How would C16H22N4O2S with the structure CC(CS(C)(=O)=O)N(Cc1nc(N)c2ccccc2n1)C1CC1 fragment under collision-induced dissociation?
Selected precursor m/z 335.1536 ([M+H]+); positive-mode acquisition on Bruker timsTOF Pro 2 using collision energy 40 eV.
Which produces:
146.0719;15
158.0720;32
159.0798;100
185.0829;12
198.1030;20
215.1297;63
